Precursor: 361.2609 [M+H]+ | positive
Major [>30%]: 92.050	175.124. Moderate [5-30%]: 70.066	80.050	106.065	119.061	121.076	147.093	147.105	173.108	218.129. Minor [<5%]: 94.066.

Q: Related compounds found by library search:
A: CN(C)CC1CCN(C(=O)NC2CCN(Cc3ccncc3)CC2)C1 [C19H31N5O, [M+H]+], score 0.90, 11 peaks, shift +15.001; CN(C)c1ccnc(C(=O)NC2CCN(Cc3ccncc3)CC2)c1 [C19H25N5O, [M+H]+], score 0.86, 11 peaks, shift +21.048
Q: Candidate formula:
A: C20H32N4O2
Q: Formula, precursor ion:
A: C20H33N4O2+
Q: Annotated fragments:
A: 175.124 C11H15N2+, 147.093 C9H11N2+, 121.076 C7H9N2+, 92.050 C6H6N+, 80.050 C5H6N+
Q: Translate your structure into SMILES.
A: C1CC(NC(=O)N2CCC(OCC(C)C)C2)CCN1Cc1ccncc1
Q: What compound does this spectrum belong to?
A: 3-(2-methylpropoxy)-N-{1-[(pyridin-4-yl)methyl]piperidin-4-yl}pyrrolidine-1-carboxamide
Q: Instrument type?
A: Bruker timsTOF Pro 2
Q: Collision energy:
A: 60 eV
Q: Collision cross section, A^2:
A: 193.6
